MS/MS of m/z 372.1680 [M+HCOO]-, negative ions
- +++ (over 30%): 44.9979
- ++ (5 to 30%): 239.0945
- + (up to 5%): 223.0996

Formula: C17H21N5O2
Groups: alcohol; benzene ring; pyrimidine
Smiles: Cc1cccc(-c2nc3nc(C)cc(N(CCO)CCO)n3n2)c1
Name: 2-[(2-HYDROXYETHYL)[5-METHYL-2-(3-METHYLPHENYL)-[1,2,4]TRIAZOLO[1,5-A]PYRIMIDIN-7-YL]AMINO]ETHAN-1-OL
Instrument: Orbitrap ID-X
Collision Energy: NCE 60
